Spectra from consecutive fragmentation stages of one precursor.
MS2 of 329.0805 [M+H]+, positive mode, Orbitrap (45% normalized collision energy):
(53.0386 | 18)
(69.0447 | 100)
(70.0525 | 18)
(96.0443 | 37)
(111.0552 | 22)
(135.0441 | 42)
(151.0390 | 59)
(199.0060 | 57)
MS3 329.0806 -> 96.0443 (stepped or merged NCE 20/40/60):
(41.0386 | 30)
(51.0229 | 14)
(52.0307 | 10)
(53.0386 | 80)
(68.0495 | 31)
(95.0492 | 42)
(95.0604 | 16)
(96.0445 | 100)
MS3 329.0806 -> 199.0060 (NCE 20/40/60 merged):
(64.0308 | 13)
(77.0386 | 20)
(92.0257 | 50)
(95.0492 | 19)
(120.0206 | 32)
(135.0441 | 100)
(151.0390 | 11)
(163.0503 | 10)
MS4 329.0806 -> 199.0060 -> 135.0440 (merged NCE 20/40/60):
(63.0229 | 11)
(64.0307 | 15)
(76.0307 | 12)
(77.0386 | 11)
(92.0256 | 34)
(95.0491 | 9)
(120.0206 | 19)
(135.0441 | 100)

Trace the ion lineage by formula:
C13H17N2O6S+ -(C8H11NO5S)-> C5H6NO+
C13H17N2O6S+ -(C5H10N2O2)-> C8H7O4S+ -(O2S)-> C8H7O2+
Q: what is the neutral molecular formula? C13H16N2O6S
What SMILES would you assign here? COc1ccc(S(=O)(=O)NC2CC(=O)N(C)C2)cc1C(=O)O
